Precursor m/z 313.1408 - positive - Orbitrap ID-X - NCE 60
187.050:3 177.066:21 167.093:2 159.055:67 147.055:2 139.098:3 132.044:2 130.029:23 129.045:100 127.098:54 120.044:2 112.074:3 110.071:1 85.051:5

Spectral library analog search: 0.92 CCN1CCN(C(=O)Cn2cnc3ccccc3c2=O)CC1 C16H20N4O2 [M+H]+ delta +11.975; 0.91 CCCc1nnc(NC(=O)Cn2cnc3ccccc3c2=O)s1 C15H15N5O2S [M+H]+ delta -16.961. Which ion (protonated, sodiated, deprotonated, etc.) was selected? [M+H]+. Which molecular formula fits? C15H16N6O2. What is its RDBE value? 11. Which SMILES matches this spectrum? CC(C)c1nc(NC(=O)Cn2cnc3ccccc3c2=O)n[nH]1.
